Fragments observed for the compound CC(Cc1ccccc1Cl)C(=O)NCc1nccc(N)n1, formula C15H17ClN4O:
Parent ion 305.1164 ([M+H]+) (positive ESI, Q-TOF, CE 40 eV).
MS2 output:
strong (>30%): 125.0161 125.0829
medium (5-30%): 96.0566 109.0643 108.0565
weak (<5%): 81.0456 153.0472
CCS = 166.5
